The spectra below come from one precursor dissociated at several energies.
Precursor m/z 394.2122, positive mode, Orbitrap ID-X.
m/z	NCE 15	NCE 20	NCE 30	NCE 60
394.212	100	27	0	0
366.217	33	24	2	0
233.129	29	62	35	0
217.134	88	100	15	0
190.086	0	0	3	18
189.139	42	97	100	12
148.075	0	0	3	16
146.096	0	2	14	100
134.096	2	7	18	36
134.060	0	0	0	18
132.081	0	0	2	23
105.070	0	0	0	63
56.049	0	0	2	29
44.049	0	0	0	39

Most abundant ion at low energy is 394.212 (C23H28N3O3+); at high energy it is 146.096 (C10H12N+).
Q: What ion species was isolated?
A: [M+H]+
Q: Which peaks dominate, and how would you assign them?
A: 366.217 C22H28N3O2+; 233.129 C13H17N2O2+; 217.134 C13H17N2O+; 190.086 C11H12NO2+; 189.139 C12H17N2+; 148.075 C9H10NO+; 146.096 C10H12N+; 134.096 C9H12N+
Q: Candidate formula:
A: C23H27N3O3
Q: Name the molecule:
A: 3-benzyl-4-[3-(3,4-dihydro-2H-1,4-benzoxazin-4-yl)-3-oxopropyl]-1,4-diazepan-2-one
Q: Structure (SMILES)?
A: O=C1NCCCN(CCC(=O)N2CCOc3ccccc32)C1Cc1ccccc1
